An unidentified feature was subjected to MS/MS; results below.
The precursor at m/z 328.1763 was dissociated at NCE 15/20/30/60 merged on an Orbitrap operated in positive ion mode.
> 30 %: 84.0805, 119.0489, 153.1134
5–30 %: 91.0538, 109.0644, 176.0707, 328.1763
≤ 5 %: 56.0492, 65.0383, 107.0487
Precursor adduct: [M+H]+
Assigned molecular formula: C17H21N5O2
Predicted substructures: amide; benzene ring; piperidine
Structure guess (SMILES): Cc1ccccc1C(=O)NCC(=O)N1CCCC(n2cncn2)C1
